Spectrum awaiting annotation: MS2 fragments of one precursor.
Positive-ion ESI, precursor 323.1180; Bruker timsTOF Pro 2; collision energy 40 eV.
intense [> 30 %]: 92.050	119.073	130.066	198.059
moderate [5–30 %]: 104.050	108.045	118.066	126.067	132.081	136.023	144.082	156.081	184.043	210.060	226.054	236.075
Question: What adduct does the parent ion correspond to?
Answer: [M+H]+
Question: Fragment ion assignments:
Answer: 198.059 C9H12NO2S+, 144.082 C10H10N+, 132.081 C9H10N+, 130.066 C9H8N+, 119.073 C8H9N+, 118.066 C8H8N+, 104.050 C7H6N+, 92.050 C6H6N+
Question: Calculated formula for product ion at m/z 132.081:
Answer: C9H10N+
Question: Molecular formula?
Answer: C14H18N4O3S
Question: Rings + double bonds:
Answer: 8
Question: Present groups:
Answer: aniline nitrogen; benzene ring; morpholine
Question: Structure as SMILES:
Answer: C(C1CN(c2ccccc2S(C)(=O)=O)CCO1)n1cncn1
Question: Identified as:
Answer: 4-(2-methanesulfonylphenyl)-2-[(1H-1,2,4-triazol-1-yl)methyl]morpholine
